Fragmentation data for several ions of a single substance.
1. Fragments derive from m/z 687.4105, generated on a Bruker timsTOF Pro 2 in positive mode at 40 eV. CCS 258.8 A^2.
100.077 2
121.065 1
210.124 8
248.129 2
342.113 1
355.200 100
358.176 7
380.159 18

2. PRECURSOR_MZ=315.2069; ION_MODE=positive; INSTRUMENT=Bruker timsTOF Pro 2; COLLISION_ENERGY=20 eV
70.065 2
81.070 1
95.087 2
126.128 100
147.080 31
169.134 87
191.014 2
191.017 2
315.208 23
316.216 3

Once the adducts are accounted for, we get 332.2106 from 687.4105 as [2M+Na]+; 332.2102 from 315.2069 as [M+H-H2O]+.
1. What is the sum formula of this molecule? C19H28N2O3
2. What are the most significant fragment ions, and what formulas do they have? from the [2M+Na]+ precursor, 355.200 C19H28N2NaO3+
3. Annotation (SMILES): COc1cccc2c1CCC2NC(=O)N1CC(C)(C)OC(C)(C)C1
